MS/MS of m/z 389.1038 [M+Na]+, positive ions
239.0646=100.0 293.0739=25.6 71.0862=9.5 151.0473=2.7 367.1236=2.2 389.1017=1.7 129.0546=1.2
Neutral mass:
366.1150
What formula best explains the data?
C19H18N4O2S
Can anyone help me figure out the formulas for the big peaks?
293.0739 C17H13N2OS+, 239.0646 C14H11N2S+
What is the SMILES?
CNC(=O)NC(=O)CCSc1nnc(-c2ccccc2)c2ccccc12
Which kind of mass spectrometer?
Bruker timsTOF Pro 2
Collision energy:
40 eV
Collision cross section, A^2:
272.3
